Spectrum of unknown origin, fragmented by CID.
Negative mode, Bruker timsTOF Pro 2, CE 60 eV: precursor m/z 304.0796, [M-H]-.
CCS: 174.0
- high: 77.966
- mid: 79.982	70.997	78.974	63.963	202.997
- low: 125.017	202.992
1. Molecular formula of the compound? C11H19N3O3S2
2. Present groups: alcohol; aniline nitrogen; sulfonamide; thiazole
3. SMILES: Cc1nc(N(CCCCO)C2CC2)sc1S(N)(=O)=O
4. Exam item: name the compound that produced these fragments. 2-[cyclopropyl(4-hydroxybutyl)amino]-4-methyl-1,3-thiazole-5-sulfonamide
